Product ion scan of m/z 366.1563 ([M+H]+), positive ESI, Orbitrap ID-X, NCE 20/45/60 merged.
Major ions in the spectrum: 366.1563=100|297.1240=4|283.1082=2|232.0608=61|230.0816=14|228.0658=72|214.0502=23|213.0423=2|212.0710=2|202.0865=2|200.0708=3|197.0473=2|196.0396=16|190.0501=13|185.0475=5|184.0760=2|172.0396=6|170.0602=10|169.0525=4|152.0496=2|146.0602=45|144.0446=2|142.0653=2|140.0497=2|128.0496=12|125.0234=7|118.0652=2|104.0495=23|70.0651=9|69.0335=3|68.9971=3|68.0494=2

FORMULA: C19H19N5O3
SMILES: COc1cc(=O)n(-c2ccccc2)cc1C(=O)N1CCC(n2nccn2)C1
